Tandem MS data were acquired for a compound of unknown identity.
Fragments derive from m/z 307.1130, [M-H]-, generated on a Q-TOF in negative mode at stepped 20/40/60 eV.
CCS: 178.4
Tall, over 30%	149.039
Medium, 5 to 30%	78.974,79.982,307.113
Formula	C15H20N2O3S
Smiles	NS(=O)(=O)C1CCN(C(=O)Cc2ccc3c(c2)CCC3)C1
